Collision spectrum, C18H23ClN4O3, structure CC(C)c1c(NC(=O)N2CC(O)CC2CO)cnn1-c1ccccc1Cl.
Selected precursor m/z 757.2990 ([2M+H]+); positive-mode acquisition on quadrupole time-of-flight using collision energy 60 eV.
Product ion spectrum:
strong (>30%): 100.075 [C5H10NO+] 118.089 262.074 [C13H13ClN3O+]
medium (5-30%): 238.095 264.077
